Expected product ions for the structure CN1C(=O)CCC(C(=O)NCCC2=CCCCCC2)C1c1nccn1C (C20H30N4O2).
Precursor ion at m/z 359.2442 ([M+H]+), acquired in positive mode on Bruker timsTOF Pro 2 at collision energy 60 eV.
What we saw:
> 30 % at m/z 121.077 [C7H9N2+]	133.077 [C8H9N2+]	135.093 [C8H11N2+]	161.072 [C9H9N2O+]	163.087 [C9H11N2O+].
5–30 % at m/z 81.071 [C6H9+]	83.062 [C4H7N2+]	95.061 [C5H7N2+]	112.076 [C6H10NO+]	120.069 [C7H8N2+]	138.056 [C7H8NO2+]	189.067 [C10H9N2O2+].
Collision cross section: 191.6
